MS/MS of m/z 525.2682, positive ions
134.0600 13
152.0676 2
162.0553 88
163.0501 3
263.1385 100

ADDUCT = [2M+H]+
FORMULA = C14H18N2O3
SMILES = CC(=O)Nc1cccc(C(=O)N2CCOC(C)C2)c1
NAME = N-[3-(2-methylmorpholine-4-carbonyl)phenyl]acetamide
INSTRUMENT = Bruker timsTOF Pro 2
COLLISION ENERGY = stepped 20/40/60 eV
CCS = 220.0
